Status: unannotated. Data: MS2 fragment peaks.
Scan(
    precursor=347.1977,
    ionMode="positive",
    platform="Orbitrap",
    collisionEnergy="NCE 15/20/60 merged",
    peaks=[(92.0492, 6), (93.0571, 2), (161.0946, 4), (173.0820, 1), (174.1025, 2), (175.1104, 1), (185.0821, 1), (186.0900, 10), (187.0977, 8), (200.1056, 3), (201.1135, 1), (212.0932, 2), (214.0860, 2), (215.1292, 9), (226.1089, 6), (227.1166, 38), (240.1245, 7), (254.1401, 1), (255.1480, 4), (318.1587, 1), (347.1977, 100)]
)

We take [M+H]+, so the intact neutral weighs 347.1977 - 1.0073 = 346.1904 Da.
Neutral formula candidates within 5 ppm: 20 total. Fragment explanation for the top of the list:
C12H23F5N6 0.0 ppm, 66%
C16H27FN2O5 +0.1 ppm, 63%
C20H22N6 -0.5 ppm, 99%
C17H23FN6O -3.8 ppm, 98%
Fragment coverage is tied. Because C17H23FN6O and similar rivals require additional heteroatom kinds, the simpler C20H22N6 is chosen (-0.5 ppm; RDBE 13).
Sub-formulas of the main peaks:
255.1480 C14H17N5+, loss of C6H6N
240.1245 C13H14N5+, loss of C7H9N
227.1166 C12H13N5+, loss of C8H10N
226.1089 C12H12N5+, loss of C8H11N
92.0492 C6H6N+, loss of C14H17N5
Solution: 8,10-dimethyl-2-propyl-N-(pyridin-3-ylmethyl)pyrido[2',3':3,4]pyrazolo[1,5-a]pyrimidin-4-amine (C20H22N6), SMILES CCCc1cc(NCc2cccnc2)n2nc3nc(C)cc(C)c3c2n1.
